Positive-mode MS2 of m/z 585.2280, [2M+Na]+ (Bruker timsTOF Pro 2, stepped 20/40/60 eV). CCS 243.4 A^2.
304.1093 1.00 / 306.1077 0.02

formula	C13H19N3O2S
